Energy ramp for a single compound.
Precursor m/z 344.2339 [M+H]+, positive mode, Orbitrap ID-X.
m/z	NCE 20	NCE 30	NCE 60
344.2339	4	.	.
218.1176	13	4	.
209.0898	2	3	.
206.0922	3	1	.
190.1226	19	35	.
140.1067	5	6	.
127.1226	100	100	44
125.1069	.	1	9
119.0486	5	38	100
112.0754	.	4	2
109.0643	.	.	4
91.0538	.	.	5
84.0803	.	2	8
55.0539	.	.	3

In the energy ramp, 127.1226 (C7H15N2+) starts as the base peak and 119.0486 (C8H7O+) ends as it.
1. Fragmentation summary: 218.1176 C13H16NO2+, 190.1226 C12H16NO+, 127.1226 C7H15N2+, 119.0486 C8H7O+
2. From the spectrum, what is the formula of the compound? C20H29N3O2
3. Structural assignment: Cc1ccc(C(=O)NC(C(=O)N2CCN3CCCC3C2)C(C)C)cc1
